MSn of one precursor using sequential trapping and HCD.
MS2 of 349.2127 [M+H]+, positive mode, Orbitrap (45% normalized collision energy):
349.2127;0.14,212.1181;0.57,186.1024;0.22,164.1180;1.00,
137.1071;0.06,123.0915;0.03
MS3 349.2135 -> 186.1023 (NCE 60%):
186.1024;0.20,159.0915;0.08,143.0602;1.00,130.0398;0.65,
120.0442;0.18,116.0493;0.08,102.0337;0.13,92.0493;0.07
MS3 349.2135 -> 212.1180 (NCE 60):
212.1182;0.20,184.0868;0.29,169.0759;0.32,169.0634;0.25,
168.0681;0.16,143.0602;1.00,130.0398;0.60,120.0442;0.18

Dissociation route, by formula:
C20H25N6+ -(C9H13N3)-> C11H12N3+
C20H25N6+ -(C7H11N3)-> C13H14N3+
1. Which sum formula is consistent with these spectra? C20H24N6
2. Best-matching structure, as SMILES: Cc1nc(C)c(C)c(N2CCN(c3nc4ccccc4nc3C)CC2)n1
